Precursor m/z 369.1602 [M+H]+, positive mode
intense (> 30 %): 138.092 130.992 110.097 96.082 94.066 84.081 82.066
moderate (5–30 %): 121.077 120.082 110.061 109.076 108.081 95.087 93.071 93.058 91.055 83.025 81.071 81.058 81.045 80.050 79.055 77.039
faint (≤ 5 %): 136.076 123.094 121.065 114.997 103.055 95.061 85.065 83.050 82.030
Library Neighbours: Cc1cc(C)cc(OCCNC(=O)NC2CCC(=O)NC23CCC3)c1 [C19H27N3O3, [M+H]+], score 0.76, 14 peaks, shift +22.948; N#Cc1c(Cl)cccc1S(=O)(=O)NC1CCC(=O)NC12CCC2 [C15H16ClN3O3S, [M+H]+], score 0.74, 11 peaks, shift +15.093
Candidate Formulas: C15H22FN6O2P (+0.9 ppm), C16H24N4O4S (+3.0 ppm), C19H21ClN6 (+3.5 ppm), C23H25ClO2 (-3.8 ppm), C15H23F3N2O5 (-8.1 ppm); 82 CHNOPSFCl formulas within 10 ppm
Formula: C16H24N4O4S
Fragments: 138.092 C8H12NO+; 130.992 C3H3N2O2S+; 110.097 C7H12N+; 96.082 C6H10N+; 94.066 C6H8N+; 84.081 C5H10N+; 82.066 C5H8N+; 77.039 C6H5+
Rdbe: 7
Groups: lactam, sulfonamide, pyrazole
Name: 1-(oxan-4-yl)-N-{6-oxo-5-azaspiro[3.5]nonan-9-yl}-1H-pyrazole-4-sulfonamide
Smiles: O=C1CCC(NS(=O)(=O)c2cnn(C3CCOCC3)c2)C2(CCC2)N1
Instrument: Bruker timsTOF Pro 2
Collision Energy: 60 eV
Ccs: 180.0
